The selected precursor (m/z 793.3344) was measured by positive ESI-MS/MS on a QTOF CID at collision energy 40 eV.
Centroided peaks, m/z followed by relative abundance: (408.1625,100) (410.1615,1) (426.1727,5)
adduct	[2M+Na]+
formula	C19H28FNO4S
